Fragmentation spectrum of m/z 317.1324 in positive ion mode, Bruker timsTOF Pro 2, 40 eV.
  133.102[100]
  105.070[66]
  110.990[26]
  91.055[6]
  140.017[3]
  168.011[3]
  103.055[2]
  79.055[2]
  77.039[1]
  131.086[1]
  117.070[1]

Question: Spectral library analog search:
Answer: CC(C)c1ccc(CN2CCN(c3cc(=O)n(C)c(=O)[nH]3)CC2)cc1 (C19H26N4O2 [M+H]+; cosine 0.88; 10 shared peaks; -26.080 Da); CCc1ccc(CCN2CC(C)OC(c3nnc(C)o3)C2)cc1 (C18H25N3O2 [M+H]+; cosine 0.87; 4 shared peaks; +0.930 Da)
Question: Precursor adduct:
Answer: [M+H]+
Question: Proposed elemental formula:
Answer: C17H20N2O2S
Question: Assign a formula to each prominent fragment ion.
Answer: 140.017 C6H6NOS+; 133.102 C10H13+; 110.990 C5H3OS+; 105.070 C8H9+; 91.055 C7H7+
Question: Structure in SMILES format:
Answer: CCc1ccc(C(C)NC(=O)CNC(=O)c2cccs2)cc1
